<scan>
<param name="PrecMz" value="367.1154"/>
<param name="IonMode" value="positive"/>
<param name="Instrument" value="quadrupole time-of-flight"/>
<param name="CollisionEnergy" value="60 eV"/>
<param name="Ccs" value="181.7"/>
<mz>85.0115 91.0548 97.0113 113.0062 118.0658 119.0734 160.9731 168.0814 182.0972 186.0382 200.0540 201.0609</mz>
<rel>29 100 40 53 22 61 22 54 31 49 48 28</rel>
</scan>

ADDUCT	[M+H]+
NEUTRAL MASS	366.1072
FRAGMENTS	160.9731 C5H5O2S2+; 119.0734 C8H9N+; 118.0658 C8H8N+; 97.0113 C5H5S+; 91.0548 C7H7+; 85.0115 C4H5S+
DIAGNOSTIC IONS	91.0548 = benzyl/tropylium
FORMULA	C17H22N2O3S2
RDBE	8
GROUPS	tertiary amine; aniline nitrogen; sulfonamide; benzene ring; morpholine; thiophene
SMILES	c1cc(S(=O)(=O)Nc2cc(CN3CCOCC3)ccc2C)sc1C
